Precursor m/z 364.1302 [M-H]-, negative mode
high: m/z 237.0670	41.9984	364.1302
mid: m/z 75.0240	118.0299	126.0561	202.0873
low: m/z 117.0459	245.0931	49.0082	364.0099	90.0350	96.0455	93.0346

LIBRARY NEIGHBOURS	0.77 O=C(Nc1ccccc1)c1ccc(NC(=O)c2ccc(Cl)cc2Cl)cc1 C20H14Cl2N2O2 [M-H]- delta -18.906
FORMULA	C20H19N3O4
FRAGMENTS	237.0670 C14H9N2O2-, 126.0561 C6H8NO2-, 117.0459 C7H5N2-, 75.0240 C6H3-, 41.9984 CNO-
DIAGNOSTIC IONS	41.9984 = cyanate
SMILES	O=C(NC(CO)C1CC1)c1ccc2c(=O)n(-c3ccccc3)c(=O)[nH]c2c1
INSTRUMENT	Orbitrap ID-X, MSn scans merged into one pseudo-MS2
COLLISION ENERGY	merged NCE 20/40/45/60
